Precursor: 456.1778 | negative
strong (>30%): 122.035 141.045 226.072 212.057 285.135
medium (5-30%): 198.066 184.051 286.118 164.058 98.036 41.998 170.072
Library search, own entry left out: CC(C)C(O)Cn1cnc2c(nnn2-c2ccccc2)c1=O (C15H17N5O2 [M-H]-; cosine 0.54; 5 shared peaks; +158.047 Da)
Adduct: [M-H]-
Monoisotopic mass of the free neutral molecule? 457.1862
Which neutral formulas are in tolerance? C25H32NO3PS (+2.2 ppm), C24H23N7O3 (-2.5 ppm), C22H32ClNO7 (-3.6 ppm), C16H24FN9O6 (+3.8 ppm), C22H30F3N3S2 (+3.8 ppm); 96 CHNOPSFCl formulas within 5 ppm
Q: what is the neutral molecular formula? C24H23N7O3
Product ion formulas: 226.072 C11H8N5O-; 212.057 C10H6N5O-; 141.045 C9H5N2-; 41.998 CNO-
Diagnostic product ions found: 41.998 = cyanate
Report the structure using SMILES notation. O=C(Cn1cnc2c(nnn2-c2ccccc2)c1=O)NCc1ccccc1CN1CCCC1=O
MS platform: Orbitrap ID-X
CE: 30% (normalized)
